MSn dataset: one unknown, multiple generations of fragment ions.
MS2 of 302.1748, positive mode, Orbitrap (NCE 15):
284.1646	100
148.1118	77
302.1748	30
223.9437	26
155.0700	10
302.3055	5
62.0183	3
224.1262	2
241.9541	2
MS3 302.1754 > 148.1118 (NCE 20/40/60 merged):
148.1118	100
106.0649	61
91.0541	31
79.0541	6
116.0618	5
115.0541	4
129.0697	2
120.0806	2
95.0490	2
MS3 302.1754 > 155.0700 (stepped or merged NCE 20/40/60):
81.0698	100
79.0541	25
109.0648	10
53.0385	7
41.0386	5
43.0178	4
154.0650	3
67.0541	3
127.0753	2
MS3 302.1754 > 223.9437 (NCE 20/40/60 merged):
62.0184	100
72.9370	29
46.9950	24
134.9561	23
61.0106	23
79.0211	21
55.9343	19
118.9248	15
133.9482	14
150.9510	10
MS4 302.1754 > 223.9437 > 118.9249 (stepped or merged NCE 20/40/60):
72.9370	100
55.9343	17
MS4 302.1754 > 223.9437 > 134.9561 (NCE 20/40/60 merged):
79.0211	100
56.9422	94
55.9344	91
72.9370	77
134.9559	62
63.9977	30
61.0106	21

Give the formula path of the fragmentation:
C18H24NO3+ -(C8H10O3)-> C10H14N+
C18H24NO3+ -(C10H13N)-> C8H11O3+
Adduct	[M+H]+
Formula	C18H23NO3
Smiles	O=C(O)C1CCCCC1C(=O)Nc1ccc2c(c1)CCCC2
